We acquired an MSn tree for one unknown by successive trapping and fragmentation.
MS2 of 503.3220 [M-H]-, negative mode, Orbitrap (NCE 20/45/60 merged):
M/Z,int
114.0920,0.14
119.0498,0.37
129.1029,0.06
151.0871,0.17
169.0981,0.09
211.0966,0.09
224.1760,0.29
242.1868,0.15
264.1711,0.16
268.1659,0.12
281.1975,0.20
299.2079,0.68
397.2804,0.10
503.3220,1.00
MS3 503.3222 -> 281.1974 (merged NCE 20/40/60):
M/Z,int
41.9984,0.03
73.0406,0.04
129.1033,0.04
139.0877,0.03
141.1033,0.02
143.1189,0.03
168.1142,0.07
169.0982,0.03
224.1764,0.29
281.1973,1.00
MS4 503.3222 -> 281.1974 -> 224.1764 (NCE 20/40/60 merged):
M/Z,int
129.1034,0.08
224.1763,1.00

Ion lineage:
C27H43N4O5- -(C13H18O3)-> C14H25N4O2- -(C2H3NO)-> C12H22N3O-
Question: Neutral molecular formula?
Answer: C27H44N4O5
Question: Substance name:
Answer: dihexa
Question: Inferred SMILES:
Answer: CCCCCC(=O)NC(Cc1ccc(O)cc1)C(=O)NC(C(=O)NCCCCCC(N)=O)C(C)CC
